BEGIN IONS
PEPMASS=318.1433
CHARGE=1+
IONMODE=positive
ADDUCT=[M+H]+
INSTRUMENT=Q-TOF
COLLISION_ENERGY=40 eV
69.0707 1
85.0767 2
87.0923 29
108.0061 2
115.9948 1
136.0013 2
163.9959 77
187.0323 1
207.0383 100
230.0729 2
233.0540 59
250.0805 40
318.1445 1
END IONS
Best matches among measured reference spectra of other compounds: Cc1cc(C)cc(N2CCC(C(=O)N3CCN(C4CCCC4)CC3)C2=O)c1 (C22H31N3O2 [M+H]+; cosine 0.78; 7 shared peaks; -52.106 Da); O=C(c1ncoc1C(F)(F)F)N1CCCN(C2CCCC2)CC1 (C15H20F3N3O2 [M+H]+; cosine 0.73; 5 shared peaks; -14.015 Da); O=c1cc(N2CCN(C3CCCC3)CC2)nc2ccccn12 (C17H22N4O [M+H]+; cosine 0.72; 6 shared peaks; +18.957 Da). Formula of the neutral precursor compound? C14H18F3N3O2. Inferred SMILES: O=C(c1conc1C(F)(F)F)N1CCN(C2CCCC2)CC1.
